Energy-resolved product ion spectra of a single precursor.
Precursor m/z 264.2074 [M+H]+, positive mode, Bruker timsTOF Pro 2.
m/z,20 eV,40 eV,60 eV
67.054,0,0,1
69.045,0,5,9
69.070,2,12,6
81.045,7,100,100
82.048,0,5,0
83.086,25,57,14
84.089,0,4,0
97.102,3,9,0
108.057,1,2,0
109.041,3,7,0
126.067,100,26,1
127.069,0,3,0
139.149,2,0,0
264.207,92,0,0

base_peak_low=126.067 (C5H8N3O+); base_peak_high=81.045 (C4H5N2+)
- For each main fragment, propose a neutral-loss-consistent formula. 126.067 C5H8N3O+; 83.086 C6H11+; 81.045 C4H5N2+; 69.070 C5H9+
- MolecularFormula: C15H25N3O
- What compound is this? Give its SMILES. CC1(C)CC(NC(=O)Cn2cccn2)CC(C)(C)C1
